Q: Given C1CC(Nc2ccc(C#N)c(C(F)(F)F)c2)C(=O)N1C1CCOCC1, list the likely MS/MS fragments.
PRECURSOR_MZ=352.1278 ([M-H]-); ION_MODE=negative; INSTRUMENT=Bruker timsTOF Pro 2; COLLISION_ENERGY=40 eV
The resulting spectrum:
150.015 3 C8H2F2N-; 151.029 5 C10H3N2-; 170.022 64 C8H3F3N-; 171.033 15; 181.098 2 C9H13N2O2-; 184.037 27 C9H5F3N-; 185.034 89 C8H4F3N2-; 191.041 2 C10H5F2N2-; 205.058 4 C11H7F2N2-; 209.032 2 C10H4F3N2-; 211.049 100 C10H6F3N2-; 224.020 5 C10H3F3N2O-; 239.044 7 C11H6F3N2O-; 268.070 5 C12H9F3N3O-; 296.101 3; 332.123 3 C17H16F2N3O2-; 352.129 31 C17H17F3N3O2-
Ion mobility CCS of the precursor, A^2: 184.6
